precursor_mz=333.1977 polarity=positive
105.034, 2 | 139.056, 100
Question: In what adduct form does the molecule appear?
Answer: [M+H-NH3]+
Question: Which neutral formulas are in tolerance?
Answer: C19H28FN3O2 (+1.2 ppm), C19H31N3OS (-5.2 ppm), C17H27F4N3 (+8.2 ppm); 21 CHNOPSFCl formulas within 10 ppm
Question: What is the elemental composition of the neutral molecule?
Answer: C19H28FN3O2
Question: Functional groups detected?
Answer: amide, methoxy, primary amine, tertiary amine, benzene ring, piperazine, aryl fluoride
Question: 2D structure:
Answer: COc1ccc(CN2CCN(C(=O)C3CCCC(N)C3)CC2)cc1F
Question: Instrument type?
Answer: Bruker timsTOF Pro 2
Question: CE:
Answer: 40 eV
Question: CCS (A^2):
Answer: 185.3
